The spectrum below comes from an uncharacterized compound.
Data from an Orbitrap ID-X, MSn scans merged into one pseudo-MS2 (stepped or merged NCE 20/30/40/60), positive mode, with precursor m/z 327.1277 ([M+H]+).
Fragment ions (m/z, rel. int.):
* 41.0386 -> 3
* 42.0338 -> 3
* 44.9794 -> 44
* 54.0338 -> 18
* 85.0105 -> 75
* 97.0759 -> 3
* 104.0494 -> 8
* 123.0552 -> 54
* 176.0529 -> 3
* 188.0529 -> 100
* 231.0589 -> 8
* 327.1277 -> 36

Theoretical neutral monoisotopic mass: 326.1201
The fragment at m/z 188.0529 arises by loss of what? C6H9N3O
Empirical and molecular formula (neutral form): C17H18N4OS
Compound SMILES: n1c(CCNC(=O)c2cc(C)nn2C)csc1-c1ccccc1
